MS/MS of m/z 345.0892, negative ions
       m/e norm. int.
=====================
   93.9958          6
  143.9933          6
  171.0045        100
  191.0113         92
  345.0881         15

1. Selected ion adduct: [M-H]-
2. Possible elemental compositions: C15H17F3N2O2S (+0.6 ppm), C14H16F2N2O6 (-3.4 ppm), C10H13ClF2N10 (-4.8 ppm); 100 CHNOPSFCl formulas within 10 ppm
3. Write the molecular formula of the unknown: C15H17F3N2O2S
4. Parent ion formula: C15H16F3N2O2S-
5. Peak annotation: 171.0045 C3H5F2N2O2S-; 143.9933 C2H4F2NO2S-; 93.9958 CH4NO2S-
6. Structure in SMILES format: CN(CCc1cccc2ccccc12)S(=O)(=O)NCC(F)(F)F
7. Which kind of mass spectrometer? Bruker timsTOF Pro 2
8. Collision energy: 20 eV
9. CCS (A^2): 184.4
